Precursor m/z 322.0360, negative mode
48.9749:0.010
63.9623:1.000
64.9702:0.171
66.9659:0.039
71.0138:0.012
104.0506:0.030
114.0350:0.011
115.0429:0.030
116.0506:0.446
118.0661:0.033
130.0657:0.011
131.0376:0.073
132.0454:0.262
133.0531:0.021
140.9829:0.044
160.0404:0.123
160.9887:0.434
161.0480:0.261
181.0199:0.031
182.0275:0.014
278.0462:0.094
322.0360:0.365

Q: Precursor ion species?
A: [M-H]-
Q: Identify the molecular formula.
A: C12H12F3NO4S
Q: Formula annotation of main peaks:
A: 160.9887 C3H4F3O2S-; 116.0506 C8H6N-; 63.9623 O2S-
Q: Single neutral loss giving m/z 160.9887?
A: C9H7NO2
Q: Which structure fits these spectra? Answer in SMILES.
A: O=C(O)c1ccc2c(c1)CCN2S(=O)(=O)CCC(F)(F)F
Q: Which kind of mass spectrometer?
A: Orbitrap ID-X, MSn scans merged into one pseudo-MS2
Q: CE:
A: NCE 20/30/40/60 merged
